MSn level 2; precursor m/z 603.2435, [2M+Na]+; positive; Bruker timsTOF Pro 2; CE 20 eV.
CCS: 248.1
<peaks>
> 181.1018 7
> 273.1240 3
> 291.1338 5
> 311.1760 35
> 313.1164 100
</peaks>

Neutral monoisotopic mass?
290.1267
Molecular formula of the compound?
C15H18N2O4
Which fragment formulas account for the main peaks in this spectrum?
313.1164 C15H18N2NaO4+; 273.1240 C15H17N2O3+
Write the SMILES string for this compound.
O=C(NC1CC1C1CC1C(=O)O)c1coc(C2CCC2)n1
